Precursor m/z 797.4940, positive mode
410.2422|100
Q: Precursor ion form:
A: [2M+Na]+
Q: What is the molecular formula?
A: C22H33N3O3
Q: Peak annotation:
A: 410.2422 C22H33N3NaO3+
Q: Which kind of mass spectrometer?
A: Bruker timsTOF Pro 2
Q: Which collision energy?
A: stepped 20/40/60 eV
Q: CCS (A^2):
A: 288.8
